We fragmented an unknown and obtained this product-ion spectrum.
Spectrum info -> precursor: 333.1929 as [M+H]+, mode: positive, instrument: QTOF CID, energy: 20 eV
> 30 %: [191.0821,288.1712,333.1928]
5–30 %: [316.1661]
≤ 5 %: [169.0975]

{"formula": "C17H24N4O3", "groups": "amide; pyridine; piperidine", "smiles": "Cc1nc(C(=O)N(C)C)ccc1C(=O)N1CCC(C)CC1C(N)=O"}
